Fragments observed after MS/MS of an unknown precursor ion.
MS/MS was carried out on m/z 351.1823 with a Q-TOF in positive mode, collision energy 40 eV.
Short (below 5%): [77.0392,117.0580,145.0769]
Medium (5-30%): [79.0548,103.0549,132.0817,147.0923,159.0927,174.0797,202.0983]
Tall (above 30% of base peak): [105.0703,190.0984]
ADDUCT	[M+H]+
FORMULA	C20H22N4O2
SMILES	Cc1ccc(C)c(-n2cnc(=O)n2CC(=O)NC(C)c2ccccc2)c1
